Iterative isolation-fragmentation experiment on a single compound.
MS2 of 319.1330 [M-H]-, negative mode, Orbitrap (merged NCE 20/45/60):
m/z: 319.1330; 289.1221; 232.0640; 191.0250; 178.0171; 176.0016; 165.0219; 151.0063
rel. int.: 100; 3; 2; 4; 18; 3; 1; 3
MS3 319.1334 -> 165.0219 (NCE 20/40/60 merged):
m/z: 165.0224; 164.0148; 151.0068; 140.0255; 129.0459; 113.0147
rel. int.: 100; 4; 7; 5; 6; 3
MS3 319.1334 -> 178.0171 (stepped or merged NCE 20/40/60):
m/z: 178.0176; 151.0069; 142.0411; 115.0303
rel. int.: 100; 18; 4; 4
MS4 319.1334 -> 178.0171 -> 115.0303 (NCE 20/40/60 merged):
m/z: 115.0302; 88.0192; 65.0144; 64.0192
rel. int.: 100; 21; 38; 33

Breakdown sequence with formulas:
C16H20ClN4O- -(C8H14N2O)-> C8H6ClN2-
C16H20ClN4O- -(C8H15NO)-> C8H5ClN3-
FORMULA	C16H21ClN4O
SMILES	Clc1ccc2c(NCCCCN3CCOCC3)ncnc2c1
NAME	7-chloro-N-(4-morpholin-4-ylbutyl)quinazolin-4-amine
